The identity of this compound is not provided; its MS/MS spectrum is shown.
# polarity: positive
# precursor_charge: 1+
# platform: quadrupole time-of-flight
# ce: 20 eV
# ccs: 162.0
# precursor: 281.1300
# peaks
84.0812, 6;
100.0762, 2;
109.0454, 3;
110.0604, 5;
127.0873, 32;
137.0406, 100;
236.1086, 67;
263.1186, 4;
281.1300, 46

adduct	[M+H]+
neutral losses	CH3NO (formamide (or NH3 + CO)) to 236.1086
formula	C14H17FN2O3
smiles	Cc1cc(F)cc(C(=O)N2CCCC(O)(C(N)=O)C2)c1
